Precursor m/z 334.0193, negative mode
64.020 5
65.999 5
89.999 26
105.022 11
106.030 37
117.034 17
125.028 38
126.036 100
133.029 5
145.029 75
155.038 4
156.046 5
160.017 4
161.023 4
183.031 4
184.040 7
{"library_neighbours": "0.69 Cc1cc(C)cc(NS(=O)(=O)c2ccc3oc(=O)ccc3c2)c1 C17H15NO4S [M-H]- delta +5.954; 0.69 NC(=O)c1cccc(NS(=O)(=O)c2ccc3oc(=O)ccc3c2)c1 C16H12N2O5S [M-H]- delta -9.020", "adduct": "[M-H]-", "formula": "C15H10FNO5S", "fragments": "145.029 C9H5O2-, 126.036 C6H5FNO-, 106.030 C6H4NO-", "groups": "phenol; aniline nitrogen; sulfonamide; benzene ring; aryl fluoride", "name": "N-(3-fluoro-5-hydroxyphenyl)-2-oxo-2H-chromene-6-sulfonamide", "smiles": "O=c1ccc2cc(S(=O)(=O)Nc3cc(O)cc(F)c3)ccc2o1", "instrument": "Bruker timsTOF Pro 2", "collision_energy": "60 eV", "ccs": "171.5"}
